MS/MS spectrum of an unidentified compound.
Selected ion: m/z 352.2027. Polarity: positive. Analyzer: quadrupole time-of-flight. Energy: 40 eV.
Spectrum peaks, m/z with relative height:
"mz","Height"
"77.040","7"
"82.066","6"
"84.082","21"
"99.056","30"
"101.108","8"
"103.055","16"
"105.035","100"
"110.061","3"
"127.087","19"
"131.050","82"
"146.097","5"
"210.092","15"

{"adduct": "[M+H]+", "formula": "C21H25N3O2", "smiles": "c1ccccc1C(=O)NC(CC(=O)N1CCC(N)CC1)c1ccccc1"}
